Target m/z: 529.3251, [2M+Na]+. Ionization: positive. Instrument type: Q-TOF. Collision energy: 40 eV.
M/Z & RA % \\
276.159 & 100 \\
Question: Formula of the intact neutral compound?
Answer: C14H23NO3
